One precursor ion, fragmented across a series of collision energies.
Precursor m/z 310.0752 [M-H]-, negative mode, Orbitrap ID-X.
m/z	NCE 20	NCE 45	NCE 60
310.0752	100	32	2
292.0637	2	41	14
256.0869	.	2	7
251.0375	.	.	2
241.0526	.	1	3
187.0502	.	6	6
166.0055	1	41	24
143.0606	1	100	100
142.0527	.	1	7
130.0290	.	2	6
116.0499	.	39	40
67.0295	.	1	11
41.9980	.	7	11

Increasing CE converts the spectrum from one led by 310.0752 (C17H13ClN3O-) to one led by 143.0606 (C9H7N2-).
{"formula": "C17H14ClN3O", "smiles": "Cc1c(Cl)cccc1NC(=O)c1ccc(-n2cccn2)cc1", "name": "N-(3-chloro-2-methylphenyl)-4-(1H-pyrazol-1-yl)benzamide"}
